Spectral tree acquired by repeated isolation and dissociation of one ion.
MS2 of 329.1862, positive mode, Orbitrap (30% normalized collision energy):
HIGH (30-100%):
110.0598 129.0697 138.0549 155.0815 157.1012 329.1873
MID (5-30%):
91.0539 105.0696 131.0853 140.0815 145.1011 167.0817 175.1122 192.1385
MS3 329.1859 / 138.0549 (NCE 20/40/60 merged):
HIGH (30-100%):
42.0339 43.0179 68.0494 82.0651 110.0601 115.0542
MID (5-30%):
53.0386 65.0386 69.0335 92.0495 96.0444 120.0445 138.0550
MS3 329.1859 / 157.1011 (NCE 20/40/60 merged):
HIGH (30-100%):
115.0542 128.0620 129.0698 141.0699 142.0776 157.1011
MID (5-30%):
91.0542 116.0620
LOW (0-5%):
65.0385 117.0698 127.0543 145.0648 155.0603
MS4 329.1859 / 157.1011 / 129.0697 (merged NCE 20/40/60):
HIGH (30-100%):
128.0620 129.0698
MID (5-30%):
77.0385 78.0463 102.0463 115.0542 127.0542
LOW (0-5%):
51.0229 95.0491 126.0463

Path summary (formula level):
C19H25N2O3+, minus C12H17NO gives C7H8NO2+
C19H25N2O3+, minus C7H12N2O3 gives C12H13+, minus C2H4 gives C10H9+
1. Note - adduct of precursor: [M+H]+
2. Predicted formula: C19H24N2O3
3. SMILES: Cc1noc(C)c1CC(=O)NCC1(c2ccccc2)CCOCC1
